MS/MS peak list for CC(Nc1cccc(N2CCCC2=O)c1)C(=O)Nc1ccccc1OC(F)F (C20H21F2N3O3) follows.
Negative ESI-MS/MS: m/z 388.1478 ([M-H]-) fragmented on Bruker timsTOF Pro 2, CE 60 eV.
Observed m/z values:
m/z | 90.035 | 107.038 | 108.045 | 118.030 | 229.103
Int. | 70.4 | 26.8 | 100.0 | 96.5 | 15.9
ann | C6H4N- | C6H5NO- | C6H6NO- | C7H4NO- | -
CCS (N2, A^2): 199.0
